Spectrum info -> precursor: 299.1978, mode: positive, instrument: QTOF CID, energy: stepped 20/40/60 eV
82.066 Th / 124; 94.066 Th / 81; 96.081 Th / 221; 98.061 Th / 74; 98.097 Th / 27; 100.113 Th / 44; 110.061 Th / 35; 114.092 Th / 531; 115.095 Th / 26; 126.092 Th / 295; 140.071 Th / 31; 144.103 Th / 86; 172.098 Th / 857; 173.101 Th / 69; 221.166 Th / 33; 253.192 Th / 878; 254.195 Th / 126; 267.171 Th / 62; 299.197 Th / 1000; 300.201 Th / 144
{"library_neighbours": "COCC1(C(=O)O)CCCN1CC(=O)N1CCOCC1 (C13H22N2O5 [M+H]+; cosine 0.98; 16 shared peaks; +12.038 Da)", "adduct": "[M+H]+", "formula": "C15H26N2O4", "smiles": "COCC1(C(=O)O)CCCN1CC(=O)N1CCCCCC1"}
